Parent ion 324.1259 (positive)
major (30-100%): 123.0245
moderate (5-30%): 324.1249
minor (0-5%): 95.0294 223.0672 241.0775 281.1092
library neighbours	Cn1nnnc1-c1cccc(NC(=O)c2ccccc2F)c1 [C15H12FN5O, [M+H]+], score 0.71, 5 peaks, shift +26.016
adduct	[M+H]+
formula	C17H14FN5O
fragments	123.0245 C7H4FO+
name	N-[2-(1-cyclopropyl-1H-1,2,3,4-tetrazol-5-yl)phenyl]-4-fluorobenzamide
smiles	O=C(Nc1ccccc1-c1nnnn1C1CC1)c1ccc(F)cc1
instrument	Bruker timsTOF Pro 2
collision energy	20 eV
ccs	173.1
